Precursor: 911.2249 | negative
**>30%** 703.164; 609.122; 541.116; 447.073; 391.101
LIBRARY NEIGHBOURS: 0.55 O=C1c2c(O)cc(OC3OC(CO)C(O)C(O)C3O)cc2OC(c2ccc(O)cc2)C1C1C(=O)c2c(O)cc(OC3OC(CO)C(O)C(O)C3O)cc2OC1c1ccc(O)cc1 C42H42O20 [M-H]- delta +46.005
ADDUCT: [M+HCOO]-
NEUTRAL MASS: 866.2269
FORMULA: C42H42O20
FRAGMENTS: 541.116 C30H21O10-
CLASS: Coumarins and derivatives / Coumarin glycosides
GROUPS: lactone; phenol; alcohol; glycoside; benzene ring
SMILES: O=C1Oc2cc(O)cc(OC3OC(CO)C(O)C(O)C3O)c2C(c2ccc(O)cc2)C1C1C(=O)Oc2cc(O)cc(OC3OC(CO)C(O)C(O)C3O)c2C1c1ccc(O)cc1
INSTRUMENT: Orbitrap ID-X
COLLISION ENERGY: NCE 20
